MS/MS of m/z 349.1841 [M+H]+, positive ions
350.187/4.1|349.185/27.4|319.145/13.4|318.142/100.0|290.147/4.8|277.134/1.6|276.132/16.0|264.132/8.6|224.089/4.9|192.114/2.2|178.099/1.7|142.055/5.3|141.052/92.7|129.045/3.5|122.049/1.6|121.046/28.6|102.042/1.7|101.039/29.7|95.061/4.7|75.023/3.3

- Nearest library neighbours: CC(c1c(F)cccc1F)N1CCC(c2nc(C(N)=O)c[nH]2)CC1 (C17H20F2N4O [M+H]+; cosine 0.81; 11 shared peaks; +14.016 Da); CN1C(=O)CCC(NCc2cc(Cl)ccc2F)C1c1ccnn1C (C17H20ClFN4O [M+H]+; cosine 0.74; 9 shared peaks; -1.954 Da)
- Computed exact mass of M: 348.1762
- Candidate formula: C18H22F2N4O
- Annotate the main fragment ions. 318.142 C17H18F2N3O+, 290.147 C16H18F2N3+, 276.132 C15H16F2N3+, 264.132 C14H16F2N3+, 224.089 C12H12F2NO+, 141.052 C8H7F2+, 75.023 C6H3+
- Can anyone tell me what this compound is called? rac-(5R,6R)-5-{[2-(2,4-difluorophenyl)ethyl]amino}-1-methyl-6-(1-methyl-1H-pyrazol-5-yl)piperidin-2-one
- Elucidated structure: CN1C(=O)CCC(NCCc2ccc(F)cc2F)C1c1ccnn1C
- Instrument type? Bruker timsTOF Pro 2
- Which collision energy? stepped 20/40/60 eV
- Collision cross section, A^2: 178.7
